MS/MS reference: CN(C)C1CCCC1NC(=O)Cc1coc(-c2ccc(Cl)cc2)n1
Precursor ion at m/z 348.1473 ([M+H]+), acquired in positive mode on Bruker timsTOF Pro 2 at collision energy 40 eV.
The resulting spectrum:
220.0166 100 C11H7ClNO2+
192.0220 73 C10H7ClNO+
84.0811 54 C5H10N+
137.0157 37
237.0431 32 C11H10ClN2O2+
164.0267 28 C9H7ClN+
303.0902 23 C16H16ClN2O2+
219.0326 22 C11H8ClN2O+
